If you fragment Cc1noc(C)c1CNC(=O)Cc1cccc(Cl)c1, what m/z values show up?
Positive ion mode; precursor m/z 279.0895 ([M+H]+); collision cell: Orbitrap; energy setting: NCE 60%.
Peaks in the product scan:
strong (above 30% of base peak)	68.049	125.015
medium (5-30%)	42.034	82.065	43.018	53.038	110.060	98.060
weak (below 5%)	69.033	58.065	44.049	86.060	89.038	56.049	52.018
